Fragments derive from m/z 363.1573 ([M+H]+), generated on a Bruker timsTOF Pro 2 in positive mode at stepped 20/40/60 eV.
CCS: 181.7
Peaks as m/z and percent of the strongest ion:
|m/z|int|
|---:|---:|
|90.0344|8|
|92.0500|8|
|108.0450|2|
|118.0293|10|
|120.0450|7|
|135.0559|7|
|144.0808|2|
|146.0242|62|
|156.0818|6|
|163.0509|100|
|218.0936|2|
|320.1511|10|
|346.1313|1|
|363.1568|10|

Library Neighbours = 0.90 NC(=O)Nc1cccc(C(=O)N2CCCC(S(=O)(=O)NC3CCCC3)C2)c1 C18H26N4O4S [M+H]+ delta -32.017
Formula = C19H18N6O2
Groups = amide; urea; benzene ring
Smiles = NC(=O)Nc1cccc(C(=O)N2CC(n3cc(-c4ccccc4)nn3)C2)c1
Name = {3-[3-(4-phenyl-1H-1,2,3-triazol-1-yl)azetidine-1-carbonyl]phenyl}urea
